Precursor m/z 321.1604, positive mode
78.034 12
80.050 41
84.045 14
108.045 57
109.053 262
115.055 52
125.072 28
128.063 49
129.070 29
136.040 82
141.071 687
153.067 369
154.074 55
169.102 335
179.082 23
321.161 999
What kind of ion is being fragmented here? [M+H]+. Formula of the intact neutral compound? C20H20N2O2. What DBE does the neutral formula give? 12. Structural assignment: c1ccc2ccc(CC(C)NC(=O)c3ccn(C)c(=O)c3)cc2c1. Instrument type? Bruker timsTOF Pro 2. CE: stepped 20/40/60 eV. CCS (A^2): 171.6.
